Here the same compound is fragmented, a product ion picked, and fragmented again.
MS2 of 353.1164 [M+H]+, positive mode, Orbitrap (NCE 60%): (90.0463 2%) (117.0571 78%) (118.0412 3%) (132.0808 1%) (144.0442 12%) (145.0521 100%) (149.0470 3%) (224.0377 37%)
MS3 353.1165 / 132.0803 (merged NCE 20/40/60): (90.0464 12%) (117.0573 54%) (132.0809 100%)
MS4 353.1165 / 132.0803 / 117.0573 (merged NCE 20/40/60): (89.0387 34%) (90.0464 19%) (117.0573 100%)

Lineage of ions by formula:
C16H21N2O5S+, minus C7H11NO5S gives C9H10N+, minus CH3 gives C8H7N+
1. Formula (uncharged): C16H20N2O5S
2. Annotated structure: CS(=O)(=O)N1CCc2cc(C(=O)N3CCCC(C(=O)O)C3)ccc21
